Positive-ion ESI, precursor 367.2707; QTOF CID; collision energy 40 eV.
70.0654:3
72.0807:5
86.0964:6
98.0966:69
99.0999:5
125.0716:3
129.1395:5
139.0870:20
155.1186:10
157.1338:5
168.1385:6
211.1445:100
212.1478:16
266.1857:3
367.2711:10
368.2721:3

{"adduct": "[M+H]+", "neutral_mass": "366.2631", "formula": "C19H34N4O3", "fragments": "211.1445 C11H19N2O2+; 139.0870 C7H11N2O+; 98.0966 C6H12N+", "smiles": "CCCN1CCCN(C(=O)NC2CCN(CC3CCOC3)CC2)CC1=O"}
